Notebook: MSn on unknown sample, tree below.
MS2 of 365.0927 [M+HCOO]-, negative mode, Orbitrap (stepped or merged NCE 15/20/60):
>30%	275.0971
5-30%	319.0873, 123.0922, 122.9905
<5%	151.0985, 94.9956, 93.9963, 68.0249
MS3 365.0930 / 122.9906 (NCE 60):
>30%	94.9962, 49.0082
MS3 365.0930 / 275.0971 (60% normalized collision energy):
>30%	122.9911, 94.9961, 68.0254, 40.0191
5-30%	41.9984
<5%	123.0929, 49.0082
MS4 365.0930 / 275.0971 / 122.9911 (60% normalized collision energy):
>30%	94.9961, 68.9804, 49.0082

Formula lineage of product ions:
C15H17N4O5S-, minus C9H14N4O4 gives C6H3OS-
C15H17N4O5S-, minus C2H2O4 gives C13H15N4OS-, minus C7H12N4 gives C6H3OS-
formula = C14H16N4O3S
smiles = O=C(O)c1cn(C2CCCN(C(=O)Cc3ccsc3)C2)nn1
